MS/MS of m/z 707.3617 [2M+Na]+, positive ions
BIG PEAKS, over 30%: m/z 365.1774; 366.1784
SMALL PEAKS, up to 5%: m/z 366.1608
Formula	C19H23FN4O
Instrument	Bruker timsTOF Pro 2
Collision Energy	60 eV
Ccs	271.8
